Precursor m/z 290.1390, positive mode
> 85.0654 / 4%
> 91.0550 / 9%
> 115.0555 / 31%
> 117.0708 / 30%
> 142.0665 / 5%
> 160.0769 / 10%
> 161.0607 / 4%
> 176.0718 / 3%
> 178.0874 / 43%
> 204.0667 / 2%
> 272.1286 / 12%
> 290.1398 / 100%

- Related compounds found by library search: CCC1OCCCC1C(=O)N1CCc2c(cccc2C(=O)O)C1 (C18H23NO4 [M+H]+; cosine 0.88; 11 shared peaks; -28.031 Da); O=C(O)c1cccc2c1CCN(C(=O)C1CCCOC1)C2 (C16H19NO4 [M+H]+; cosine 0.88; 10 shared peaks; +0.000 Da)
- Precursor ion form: [M+H]+
- Monoisotopic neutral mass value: 289.1314
- Formula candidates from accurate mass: C8H21ClFN5O3 (+0.1 ppm), C16H19NO4 (+1.1 ppm), C14H21F2NOS (+1.8 ppm), C9H16FN7O3 (+6.4 ppm); 22 CHNOPSFCl formulas within 10 ppm
- Molecular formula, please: C16H19NO4
- Key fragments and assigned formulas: 272.1286 C16H18NO3+; 178.0874 C10H12NO2+; 160.0769 C10H10NO+; 117.0708 C9H9+; 115.0555 C9H7+
- Which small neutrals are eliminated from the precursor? H2O (water) to 272.1286
- Write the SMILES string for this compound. O=C(O)c1cccc2c1CCN(C(=O)C1CCOCC1)C2
- MS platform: Bruker timsTOF Pro 2
- Energy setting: 20/40/60 eV combined
- Collision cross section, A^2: 167.3
